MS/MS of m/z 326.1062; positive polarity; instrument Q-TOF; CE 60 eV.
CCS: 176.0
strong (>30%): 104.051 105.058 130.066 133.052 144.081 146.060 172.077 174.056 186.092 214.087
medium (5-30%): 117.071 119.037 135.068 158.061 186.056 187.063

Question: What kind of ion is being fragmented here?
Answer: [M+H]+
Question: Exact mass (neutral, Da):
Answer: 325.0984
Question: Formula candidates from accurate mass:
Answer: C15H19NO5S (+1.6 ppm), C18H16ClN3O (+2.3 ppm), C11H18F2N3O4P (-4.2 ppm), C16H12FN5O2 (+4.4 ppm), C12H23NO5S2 (-8.7 ppm); 58 CHNOPSFCl formulas within 10 ppm
Question: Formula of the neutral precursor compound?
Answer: C15H19NO5S
Question: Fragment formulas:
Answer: 214.087 C13H12NO2+; 186.092 C12H12NO+; 174.056 C10H8NO2+; 172.077 C11H10NO+; 146.060 C9H8NO+; 133.052 C8H7NO+; 105.058 C7H7N+; 104.051 C7H6N+
Question: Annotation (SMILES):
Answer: COC(C(=O)N1CCOc2ccc(S(C)(=O)=O)cc21)C1CC1
